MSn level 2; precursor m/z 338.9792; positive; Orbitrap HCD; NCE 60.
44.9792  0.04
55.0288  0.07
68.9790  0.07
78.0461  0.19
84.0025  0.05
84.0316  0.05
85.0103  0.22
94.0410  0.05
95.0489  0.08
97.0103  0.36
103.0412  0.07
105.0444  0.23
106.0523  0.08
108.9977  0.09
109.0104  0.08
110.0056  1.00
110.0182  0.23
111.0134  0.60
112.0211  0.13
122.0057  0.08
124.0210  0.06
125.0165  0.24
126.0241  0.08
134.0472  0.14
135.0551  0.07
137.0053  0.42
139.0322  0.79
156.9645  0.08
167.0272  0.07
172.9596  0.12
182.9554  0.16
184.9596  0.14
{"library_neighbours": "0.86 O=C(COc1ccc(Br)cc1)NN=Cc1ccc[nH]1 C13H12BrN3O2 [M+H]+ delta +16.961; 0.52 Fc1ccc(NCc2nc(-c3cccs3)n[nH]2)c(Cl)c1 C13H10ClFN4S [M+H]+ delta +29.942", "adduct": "[M+H]+", "formula": "C13H11BrN2O2S", "precursor_ion": "C13H12BrN2O2S+", "fragments": "184.9596 C7H6BrO+, 139.0322 C6H7N2S+, 125.0165 C5H5N2S+, 112.0211 C5H6NS+, 111.0134 C5H5NS+, 110.0056 C5H4NS+, 85.0103 C4H5S+, 78.0461 C6H6+", "rdbe": "9", "groups": "amide; benzene ring; thiophene; aryl bromide", "name": "2-(3-bromophenoxy)-N'-(2-thienylmethylene)acetohydrazide", "smiles": "c1c(Br)cccc1OCC(=O)NN=Cc1cccs1"}
